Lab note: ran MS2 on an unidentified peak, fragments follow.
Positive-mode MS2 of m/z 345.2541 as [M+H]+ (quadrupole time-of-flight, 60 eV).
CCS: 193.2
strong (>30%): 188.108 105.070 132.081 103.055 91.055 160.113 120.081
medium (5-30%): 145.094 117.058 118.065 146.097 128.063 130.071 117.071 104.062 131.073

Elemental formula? C21H32N2O2. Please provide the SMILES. CC1(C)CC(NCc2ccc(CN3CCCC3=O)cc2)CC(C)(C)O1.
